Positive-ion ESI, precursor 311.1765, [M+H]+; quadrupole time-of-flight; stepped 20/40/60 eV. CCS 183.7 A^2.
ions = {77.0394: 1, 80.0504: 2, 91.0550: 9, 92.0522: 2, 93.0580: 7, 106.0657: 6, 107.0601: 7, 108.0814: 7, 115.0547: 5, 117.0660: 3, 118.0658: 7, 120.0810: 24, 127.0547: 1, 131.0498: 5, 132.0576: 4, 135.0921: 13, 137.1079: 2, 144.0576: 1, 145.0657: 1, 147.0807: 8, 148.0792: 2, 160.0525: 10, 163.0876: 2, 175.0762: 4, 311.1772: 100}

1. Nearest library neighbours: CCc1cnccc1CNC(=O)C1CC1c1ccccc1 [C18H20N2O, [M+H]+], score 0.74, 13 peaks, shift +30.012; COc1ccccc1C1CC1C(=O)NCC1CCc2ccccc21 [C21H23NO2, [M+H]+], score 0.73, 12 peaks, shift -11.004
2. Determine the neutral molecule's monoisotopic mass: 310.1681
3. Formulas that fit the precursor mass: C17H27O3P (-1.8 ppm), C10H24FN6O2P (+3.2 ppm), C19H22N2O2 (+3.5 ppm), C16H26ClF3 (+5.5 ppm), C16H26N2O2S (-7.3 ppm); 25 CHNOPSFCl formulas within 10 ppm
4. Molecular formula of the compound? C19H22N2O2
5. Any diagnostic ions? 91.0550 = benzyl/tropylium
6. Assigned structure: CCc1cnccc1CNC(=O)C1CC1c1ccccc1OC
